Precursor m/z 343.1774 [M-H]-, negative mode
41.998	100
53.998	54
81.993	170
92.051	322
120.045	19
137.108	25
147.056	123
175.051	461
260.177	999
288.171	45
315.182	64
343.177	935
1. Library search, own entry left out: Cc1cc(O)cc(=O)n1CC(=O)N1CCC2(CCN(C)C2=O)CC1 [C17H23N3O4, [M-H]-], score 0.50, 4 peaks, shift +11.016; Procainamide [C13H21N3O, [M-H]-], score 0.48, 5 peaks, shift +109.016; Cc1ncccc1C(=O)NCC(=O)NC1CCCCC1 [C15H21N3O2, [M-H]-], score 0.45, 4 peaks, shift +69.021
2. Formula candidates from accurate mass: C18H24N4O3 (-0.5 ppm), C15H28ClF3N2O (+1.3 ppm), C10H26ClFN8O2 (-1.3 ppm), C10H28N6O5S (+1.4 ppm), C17H28O7 (+3.4 ppm); 22 CHNOPSFCl formulas within 5 ppm
3. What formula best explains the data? C18H24N4O3
4. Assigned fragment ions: 315.182 C17H23N4O2-; 260.177 C15H22N3O-; 175.051 C9H7N2O2-; 147.056 C8H7N2O-; 92.051 C6H6N-; 81.993 C3NO2-; 53.998 C2NO-; 41.998 CNO-
5. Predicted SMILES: CN1CCC(CCNC(=O)c2ccc3c(c2)NC(=O)CNC3=O)CC1
6. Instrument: Orbitrap ID-X, MSn scans merged into one pseudo-MS2
7. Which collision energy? merged NCE 20/40/45/60
